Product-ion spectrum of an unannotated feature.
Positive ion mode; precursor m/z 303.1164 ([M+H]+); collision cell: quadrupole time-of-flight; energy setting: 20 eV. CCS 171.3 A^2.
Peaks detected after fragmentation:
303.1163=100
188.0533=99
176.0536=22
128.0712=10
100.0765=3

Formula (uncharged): C16H18N2O2S
Q: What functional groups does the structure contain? carboxylic acid, tertiary amine, benzene ring, pyrrolidine, thiazole
Canonical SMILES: Cc1nc(-c2ccccc2)sc1CN1CCCC1C(=O)O
